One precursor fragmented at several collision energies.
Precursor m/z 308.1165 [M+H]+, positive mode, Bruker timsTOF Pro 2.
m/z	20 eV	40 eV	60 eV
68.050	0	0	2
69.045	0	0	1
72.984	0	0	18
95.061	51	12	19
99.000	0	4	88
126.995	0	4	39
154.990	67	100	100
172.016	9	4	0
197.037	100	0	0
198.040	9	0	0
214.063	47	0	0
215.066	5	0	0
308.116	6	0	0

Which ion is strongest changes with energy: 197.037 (C10H10ClO2+) at the low end, 154.990 (C7H4ClO2+) at the high end.
Question: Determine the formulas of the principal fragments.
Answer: 214.063 C10H13ClNO2+; 197.037 C10H10ClO2+; 154.990 C7H4ClO2+; 126.995 C6H4ClO+; 99.000 C5H4Cl+; 95.061 C5H7N2+
Question: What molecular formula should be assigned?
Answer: C15H18ClN3O2
Question: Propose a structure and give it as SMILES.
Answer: c1(Cl)cc(OC(C)C)ccc1C(=O)NC(C)c1cc[nH]n1
Question: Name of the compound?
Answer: 2-chloro-4-(propan-2-yloxy)-N-[1-(1H-pyrazol-3-yl)ethyl]benzamide
